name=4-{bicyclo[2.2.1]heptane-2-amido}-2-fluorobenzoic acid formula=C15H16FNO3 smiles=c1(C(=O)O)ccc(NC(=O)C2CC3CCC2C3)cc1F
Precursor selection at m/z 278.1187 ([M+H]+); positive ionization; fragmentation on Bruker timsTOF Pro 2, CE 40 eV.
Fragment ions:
92.050 7; 93.071 4; 95.086 100; 112.057 16; 138.035 3; 156.046 4
